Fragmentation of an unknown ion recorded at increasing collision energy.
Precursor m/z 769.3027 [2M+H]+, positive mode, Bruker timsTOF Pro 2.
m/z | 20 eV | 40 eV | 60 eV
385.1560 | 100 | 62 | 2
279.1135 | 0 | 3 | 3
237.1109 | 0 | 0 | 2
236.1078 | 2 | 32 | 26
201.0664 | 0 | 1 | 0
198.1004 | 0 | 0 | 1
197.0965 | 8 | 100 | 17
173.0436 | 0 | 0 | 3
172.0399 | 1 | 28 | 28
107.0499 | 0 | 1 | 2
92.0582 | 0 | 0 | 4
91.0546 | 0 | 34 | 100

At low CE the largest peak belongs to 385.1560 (C24H21N2O3+); by high CE, 91.0546 (C7H7+) is largest.
1. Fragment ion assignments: 385.1560 C24H21N2O3+; 197.0965 C14H13O+; 172.0399 C10H6NO2+; 91.0546 C7H7+
2. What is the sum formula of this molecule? C24H20N2O3
3. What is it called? N-{[4-(benzyloxy)phenyl]methyl}-1-oxo-1,2-dihydroisoquinoline-4-carboxamide
4. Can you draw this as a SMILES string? C(=O)(NCc1ccc(OCc2ccccc2)cc1)c1c[nH]c(=O)c2ccccc12
